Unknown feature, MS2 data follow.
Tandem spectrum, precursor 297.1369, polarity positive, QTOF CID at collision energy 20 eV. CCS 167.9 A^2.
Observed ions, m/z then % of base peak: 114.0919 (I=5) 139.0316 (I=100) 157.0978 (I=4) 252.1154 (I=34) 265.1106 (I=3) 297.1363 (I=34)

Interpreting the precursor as [M+H]+ gives M = 297.1369 - 1.0073, i.e. 296.1296 Da.
Considering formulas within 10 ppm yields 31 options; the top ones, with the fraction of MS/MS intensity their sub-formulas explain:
C10H18F2N4O4 0.0 ppm, 100%
C15H21ClN2O2 +1.6 ppm, 100%
C14H21N2O3P +2.2 ppm, 100%
C13H20N4O2S -3.6 ppm, 100%
C15H21ClN2O2 and C10H18F2N4O4 tie on the fragments. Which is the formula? C15H21ClN2O2 (+1.6 ppm, RDBE 6).
Annotated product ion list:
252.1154 C14H19ClNO+, loss of formamide (or NH3 + CO) (CH3NO)
157.0978 C7H13N2O2+, loss of C8H9Cl
139.0316 C8H8Cl+, loss of C7H14N2O2
114.0919 C6H12NO+, loss of C9H10ClNO
Fragmentation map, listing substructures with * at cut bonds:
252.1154 *C1(COC)CCCN1Cc1ccc(Cl)cc1C
157.0978 *N1CCCC1(COC)C(N)=O
139.0316 *Cc1ccc(Cl)cc1C
114.0919 *N1CCCC1(*)COC
Hence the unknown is COCC1(C(N)=O)CCCN1Cc1ccc(Cl)cc1C, corresponding to C15H21ClN2O2.
